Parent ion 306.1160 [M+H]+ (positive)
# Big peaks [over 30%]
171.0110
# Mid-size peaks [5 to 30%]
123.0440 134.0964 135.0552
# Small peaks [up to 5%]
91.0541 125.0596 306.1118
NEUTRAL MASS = 305.1086
FORMULA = C16H19NO3S
DIAGNOSTIC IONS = 91.0541 = benzyl/tropylium
SMILES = COc1ccc(S(=O)(=O)NCCCc2ccccc2)cc1
NAME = 4-methoxy-N-(3-phenylpropyl)benzenesulfonamide
INSTRUMENT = Orbitrap ID-X
COLLISION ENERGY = NCE 20%
